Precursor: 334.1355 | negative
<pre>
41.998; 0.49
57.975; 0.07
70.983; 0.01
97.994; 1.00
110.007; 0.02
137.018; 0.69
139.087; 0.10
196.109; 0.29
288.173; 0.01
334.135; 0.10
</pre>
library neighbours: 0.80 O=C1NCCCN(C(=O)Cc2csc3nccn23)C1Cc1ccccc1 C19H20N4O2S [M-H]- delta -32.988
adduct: [M-H]-
candidate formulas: C10H24F3N5S2 (+0.8 ppm), C13H15F2N9 (+2.8 ppm), C15H21N5O2S (+3.5 ppm); 22 CHNOPSFCl formulas within 5 ppm
formula: C15H21N5O2S
fragments: 196.109 C9H14N3O2-, 137.018 C6H5N2S-, 41.998 CNO-
rdbe: 8
smiles: CNC(=O)CN1CCC(NC(=O)c2sc3nccn3c2C)CC1
instrument: Orbitrap ID-X
collision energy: stepped or merged NCE 20/30/60
